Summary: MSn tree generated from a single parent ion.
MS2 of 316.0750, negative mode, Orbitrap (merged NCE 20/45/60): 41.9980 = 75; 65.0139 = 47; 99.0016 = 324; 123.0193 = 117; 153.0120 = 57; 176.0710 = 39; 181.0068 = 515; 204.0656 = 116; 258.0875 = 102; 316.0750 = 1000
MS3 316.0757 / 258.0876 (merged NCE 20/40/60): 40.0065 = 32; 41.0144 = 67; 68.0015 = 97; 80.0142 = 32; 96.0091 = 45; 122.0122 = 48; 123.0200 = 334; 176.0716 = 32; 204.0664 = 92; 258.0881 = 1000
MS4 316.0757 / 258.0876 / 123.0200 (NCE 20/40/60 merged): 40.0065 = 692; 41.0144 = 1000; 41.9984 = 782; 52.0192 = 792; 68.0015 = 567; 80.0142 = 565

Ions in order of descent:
C15H14N3O3S-, minus C2H2S gives C13H12N3O3-, minus C8H9NO gives C5H3N2O2-
What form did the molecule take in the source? [M-H]-
Which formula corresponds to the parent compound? C15H15N3O3S
Structure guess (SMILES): COc1ccccc1N1CC(C(=O)Nc2nccs2)CC1=O
